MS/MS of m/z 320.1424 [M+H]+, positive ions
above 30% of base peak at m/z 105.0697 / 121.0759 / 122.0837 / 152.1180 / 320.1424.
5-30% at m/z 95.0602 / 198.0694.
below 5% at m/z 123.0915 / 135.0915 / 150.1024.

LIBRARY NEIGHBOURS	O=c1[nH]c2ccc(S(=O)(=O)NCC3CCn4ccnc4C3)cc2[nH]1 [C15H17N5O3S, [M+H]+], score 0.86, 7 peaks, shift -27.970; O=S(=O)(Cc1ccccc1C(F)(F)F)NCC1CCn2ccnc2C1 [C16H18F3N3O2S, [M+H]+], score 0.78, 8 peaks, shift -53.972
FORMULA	C16H21N3O2S
FRAGMENTS	152.1180 C8H14N3+, 122.0837 C7H10N2+, 121.0759 C7H9N2+
SMILES	Cc1cnn(CC2CN(S(=O)(=O)CCc3ccccc3)C2)c1
NAME	4-methyl-1-{[1-(2-phenylethanesulfonyl)azetidin-3-yl]methyl}-1H-pyrazole
INSTRUMENT	Orbitrap ID-X
COLLISION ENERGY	NCE 45%
